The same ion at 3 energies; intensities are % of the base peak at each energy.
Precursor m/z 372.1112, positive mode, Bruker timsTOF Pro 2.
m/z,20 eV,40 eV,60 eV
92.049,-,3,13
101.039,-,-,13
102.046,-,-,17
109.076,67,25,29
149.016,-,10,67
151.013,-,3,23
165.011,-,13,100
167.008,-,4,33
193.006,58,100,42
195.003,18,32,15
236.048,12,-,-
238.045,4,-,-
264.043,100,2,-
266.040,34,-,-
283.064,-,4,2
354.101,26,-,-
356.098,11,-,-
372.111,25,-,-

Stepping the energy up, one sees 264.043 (C13H11ClNO3+) lose its lead to 165.011 (C9H6ClO+).
Adduct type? [M+H]+
Annotate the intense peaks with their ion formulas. 354.101 C19H17ClN3O2+, 264.043 C13H11ClNO3+, 236.048 C12H11ClNO2+, 193.006 C10H6ClO2+, 165.011 C9H6ClO+, 149.016 C9H6Cl+, 109.076 C6H9N2+, 102.046 C8H6+
Formula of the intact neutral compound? C19H18ClN3O3
Elucidated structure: Cc1ccnc(NC(=O)CN(C)C(=O)C2=Cc3cc(Cl)ccc3OC2)c1
